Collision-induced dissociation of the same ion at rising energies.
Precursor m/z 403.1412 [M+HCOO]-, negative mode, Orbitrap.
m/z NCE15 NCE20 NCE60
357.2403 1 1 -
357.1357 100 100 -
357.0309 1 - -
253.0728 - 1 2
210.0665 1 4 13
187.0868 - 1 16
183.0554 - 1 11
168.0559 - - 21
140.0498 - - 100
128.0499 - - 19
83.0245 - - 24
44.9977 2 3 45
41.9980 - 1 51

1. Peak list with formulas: 357.1357 C21H17N4O2-; 210.0665 C12H8N3O-; 168.0559 C10H6N3-; 128.0499 C9H6N-; 83.0245 C3H3N2O-; 41.9980 CNO-
2. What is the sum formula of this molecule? C21H18N4O2
3. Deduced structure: O=C(Cc1nnc(-c2ccc3ncccc3c2)o1)NCCc1ccccc1
